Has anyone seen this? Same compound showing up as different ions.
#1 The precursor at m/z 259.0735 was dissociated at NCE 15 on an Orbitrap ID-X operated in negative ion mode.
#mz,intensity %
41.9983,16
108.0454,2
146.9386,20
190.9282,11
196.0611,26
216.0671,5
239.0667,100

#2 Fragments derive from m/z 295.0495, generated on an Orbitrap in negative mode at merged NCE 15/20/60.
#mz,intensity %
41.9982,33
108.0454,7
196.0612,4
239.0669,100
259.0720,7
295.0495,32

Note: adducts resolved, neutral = 260.0808 from 259.0735 as [M-H]-; 260.0801 from 295.0495 as [M+Cl]-.
Q: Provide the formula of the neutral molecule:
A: C10H13FN2O5
Q: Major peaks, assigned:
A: from the [M+Cl]- precursor, 259.0720 C10H12FN2O5-, 239.0669 C10H11N2O5-, 196.0612 C9H10NO4-, 41.9982 CNO-
Q: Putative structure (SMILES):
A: CC1(F)C(O)C(CO)OC1n1ccc(=O)[nH]c1=O
